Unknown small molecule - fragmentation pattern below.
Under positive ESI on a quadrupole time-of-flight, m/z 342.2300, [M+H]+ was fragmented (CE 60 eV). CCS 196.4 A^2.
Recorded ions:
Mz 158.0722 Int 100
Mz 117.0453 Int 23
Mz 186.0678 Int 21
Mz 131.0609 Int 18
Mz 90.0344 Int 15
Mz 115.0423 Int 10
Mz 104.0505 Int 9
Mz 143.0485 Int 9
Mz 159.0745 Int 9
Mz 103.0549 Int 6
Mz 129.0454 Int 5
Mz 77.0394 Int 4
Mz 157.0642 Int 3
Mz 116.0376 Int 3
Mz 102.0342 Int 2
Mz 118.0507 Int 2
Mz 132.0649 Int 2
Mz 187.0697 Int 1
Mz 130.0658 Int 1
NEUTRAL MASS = 341.2216
PRECURSOR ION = C19H28N5O+
FRAGMENTS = 186.0678 C10H8N3O+; 158.0722 C9H8N3+; 90.0344 C6H4N+
DIAGNOSTIC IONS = 77.0394 = phenyl
FORMULA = C19H27N5O
RDBE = 9
GROUPS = amide; tertiary amine; benzene ring; piperazine
SMILES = CC(C)CCN1CCN(C(=O)c2ccc(-c3ncn(C)n3)cc2)CC1
